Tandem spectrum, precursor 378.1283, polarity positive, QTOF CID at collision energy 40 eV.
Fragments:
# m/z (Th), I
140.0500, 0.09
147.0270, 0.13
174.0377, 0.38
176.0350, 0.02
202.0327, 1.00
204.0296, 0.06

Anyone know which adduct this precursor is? [M+H]+. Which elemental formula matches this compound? C21H19N3O2S. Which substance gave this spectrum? 2-methyl-N-[2-(2-oxopyrrolidin-1-yl)phenyl]-6-(thiophen-2-yl)pyridine-3-carboxamide. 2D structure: Cc1nc(-c2cccs2)ccc1C(=O)Nc1ccccc1N1CCCC1=O.
